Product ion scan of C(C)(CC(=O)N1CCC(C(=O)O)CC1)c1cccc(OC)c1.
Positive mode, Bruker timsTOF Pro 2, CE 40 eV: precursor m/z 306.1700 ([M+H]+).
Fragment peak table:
≤ 5 % at m/z 77.0387 94.0651 103.0543.
5–30 % at m/z 79.0543 84.0808 105.0701 120.0573 121.0650 130.0867.
> 30 % at m/z 112.0759 135.0810.
CCS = 173.8
